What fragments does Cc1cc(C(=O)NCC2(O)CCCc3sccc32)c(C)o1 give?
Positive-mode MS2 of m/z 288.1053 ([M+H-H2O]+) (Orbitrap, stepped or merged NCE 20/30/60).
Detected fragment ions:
43.0177 7 C2H3O+
53.0383 5 C4H5+
81.0331 13 C5H5O+
123.0437 100 C7H7O2+
288.1054 23 C16H18NO2S+
